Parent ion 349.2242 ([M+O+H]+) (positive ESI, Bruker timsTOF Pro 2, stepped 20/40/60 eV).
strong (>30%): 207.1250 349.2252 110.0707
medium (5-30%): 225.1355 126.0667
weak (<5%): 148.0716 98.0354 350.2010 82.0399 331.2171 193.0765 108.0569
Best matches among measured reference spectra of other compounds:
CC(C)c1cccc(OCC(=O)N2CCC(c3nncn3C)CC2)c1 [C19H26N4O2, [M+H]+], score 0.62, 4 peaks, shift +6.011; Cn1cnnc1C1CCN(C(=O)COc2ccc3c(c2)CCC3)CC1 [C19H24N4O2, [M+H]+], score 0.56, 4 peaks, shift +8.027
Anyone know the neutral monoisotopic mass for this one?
332.2212
Chemical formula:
C18H28N4O2
Q: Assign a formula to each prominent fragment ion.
331.2171 C18H27N4O2+, 207.1250 C10H15N4O+, 110.0707 C5H8N3+, 108.0569 C5H6N3+, 82.0399 C3H4N3+
Deduced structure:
COC1CC(c2nnc3n2CCC3)N(C(=O)C2CCCCCC2)C1
What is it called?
(2S,4R)-1-cycloheptanecarbonyl-4-methoxy-2-{5H,6H,7H-pyrrolo[2,1-c][1,2,4]triazol-3-yl}pyrrolidine
